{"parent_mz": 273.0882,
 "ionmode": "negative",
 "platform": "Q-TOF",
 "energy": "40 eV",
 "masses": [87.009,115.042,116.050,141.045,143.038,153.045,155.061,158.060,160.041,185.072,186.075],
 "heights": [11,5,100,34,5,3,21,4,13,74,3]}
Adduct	[M-H]-
Formula	C14H14N2O4
Fragments	185.072 C11H9N2O-; 155.061 C10H7N2-; 141.045 C9H5N2-; 116.050 C8H6N-; 87.009 C3H3O3-
Smiles	O=C(O)C1CN(C(=O)c2cccc3cc[nH]c23)CCO1
